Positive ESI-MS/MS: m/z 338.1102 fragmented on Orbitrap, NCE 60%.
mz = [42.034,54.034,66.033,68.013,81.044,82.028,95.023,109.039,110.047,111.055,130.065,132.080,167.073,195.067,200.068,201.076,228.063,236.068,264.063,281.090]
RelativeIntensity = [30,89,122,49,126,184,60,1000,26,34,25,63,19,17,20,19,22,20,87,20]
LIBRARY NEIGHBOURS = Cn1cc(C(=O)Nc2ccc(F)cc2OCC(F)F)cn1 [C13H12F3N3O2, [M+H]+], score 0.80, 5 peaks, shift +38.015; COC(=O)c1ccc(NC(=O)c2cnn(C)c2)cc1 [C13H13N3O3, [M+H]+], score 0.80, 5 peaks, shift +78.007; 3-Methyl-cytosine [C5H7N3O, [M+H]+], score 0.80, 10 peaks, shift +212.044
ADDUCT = [M+H]+
CANDIDATE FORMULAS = C19H13F2N3O (+0.8 ppm), C9H20FNO11 (+2.6 ppm), C16H14F3N3O2 (-2.6 ppm), C11H17F2N5O3S (+2.7 ppm), C8H22Cl2FN7S (+3.2 ppm); 38 CHNOPSFCl formulas within 5 ppm
FORMULA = C16H14F3N3O2
FRAGMENTS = 109.039 C5H5N2O+; 81.044 C4H5N2+; 54.034 C3H4N+
RDBE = 10
GROUPS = amide; methoxy; benzene ring; pyrimidine; trifluoromethyl
SMILES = FC(F)(F)C1CCN(C(=O)c2ccnc(OC)n2)c2ccccc21
